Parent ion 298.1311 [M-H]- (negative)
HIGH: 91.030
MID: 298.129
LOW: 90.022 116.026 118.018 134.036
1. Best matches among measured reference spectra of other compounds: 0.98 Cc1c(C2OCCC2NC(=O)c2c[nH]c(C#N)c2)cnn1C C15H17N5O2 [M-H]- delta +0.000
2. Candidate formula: C15H17N5O2
3. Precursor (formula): C15H16N5O2-
4. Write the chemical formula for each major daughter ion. 116.026 C6H2N3-; 91.030 C5H3N2-
5. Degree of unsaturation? 10
6. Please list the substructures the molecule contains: amide; nitrile; pyrazole
7. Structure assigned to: 5-cyano-N-[(2R,3S)-2-(1-ethyl-1H-pyrazol-4-yl)oxolan-3-yl]-1H-pyrrole-3-carboxamide
8. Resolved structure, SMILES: CCn1cc(C2OCCC2NC(=O)c2c[nH]c(C#N)c2)cn1
9. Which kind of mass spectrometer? Bruker timsTOF Pro 2
10. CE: 40 eV
11. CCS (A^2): 177.3
